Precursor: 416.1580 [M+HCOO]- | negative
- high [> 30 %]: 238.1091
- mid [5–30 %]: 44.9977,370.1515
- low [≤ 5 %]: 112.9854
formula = C18H21N5O4
fragments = 370.1515 C18H20N5O4-
rdbe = 11
smiles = OCC1OC(n2cnc3c(NCCc4ccccc4)ncnc32)C(O)C1O
instrument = Orbitrap ID-X
collision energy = NCE 20
